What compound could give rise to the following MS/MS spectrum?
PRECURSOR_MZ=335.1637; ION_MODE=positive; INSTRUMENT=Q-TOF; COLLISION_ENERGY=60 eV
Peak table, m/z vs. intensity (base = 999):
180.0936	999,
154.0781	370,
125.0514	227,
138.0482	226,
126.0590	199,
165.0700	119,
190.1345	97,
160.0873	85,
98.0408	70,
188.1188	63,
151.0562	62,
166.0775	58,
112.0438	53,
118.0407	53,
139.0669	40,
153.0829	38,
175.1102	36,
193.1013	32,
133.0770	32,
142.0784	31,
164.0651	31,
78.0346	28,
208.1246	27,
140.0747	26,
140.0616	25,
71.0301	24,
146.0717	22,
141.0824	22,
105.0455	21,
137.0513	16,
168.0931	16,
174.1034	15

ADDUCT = [M+H]+
FORMULA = C15H19FN6O2
RDBE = 9
GROUPS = ester, methoxy, piperidine, pyrimidine, aryl fluoride
SMILES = N1(c2ncnc(CC)c2F)CCCC(n2cc(C(=O)OC)nn2)C1
